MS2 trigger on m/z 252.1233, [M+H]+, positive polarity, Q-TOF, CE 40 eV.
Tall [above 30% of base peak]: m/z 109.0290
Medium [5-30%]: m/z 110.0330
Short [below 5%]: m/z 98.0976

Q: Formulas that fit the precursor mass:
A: C13H17NO4 (+1.1 ppm), C10H18FNO5 (-3.5 ppm), C8H18ClN5O2 (+4.5 ppm); 9 CHNOPSFCl formulas within 10 ppm
Q: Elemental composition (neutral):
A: C13H17NO4
Q: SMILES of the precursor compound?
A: Cc1ccc(C(=O)NC2(C(=O)O)CCCCC2)o1
